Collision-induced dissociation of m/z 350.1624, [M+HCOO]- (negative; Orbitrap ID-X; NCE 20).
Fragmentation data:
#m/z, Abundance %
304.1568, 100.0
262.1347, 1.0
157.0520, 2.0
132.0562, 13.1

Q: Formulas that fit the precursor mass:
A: C18H19N5 (+0.5 ppm), C10H20F5N5 (+1.0 ppm), C10H23N7O2S (+2.6 ppm), C7H22ClF2N9 (-4.2 ppm); 8 CHNOPSFCl formulas within 5 ppm
Q: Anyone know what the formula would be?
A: C18H19N5
Q: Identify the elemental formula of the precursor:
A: C19H20N5O2-
Q: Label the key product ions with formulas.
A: 304.1568 C18H18N5-; 132.0562 C7H6N3-
Q: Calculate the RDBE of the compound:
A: 12
Q: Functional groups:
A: guanidine, benzene ring, imidazole
Q: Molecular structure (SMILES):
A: c1cc(C(C)C)ccc1C1N=C(N)Nc2nc3ccccc3n21
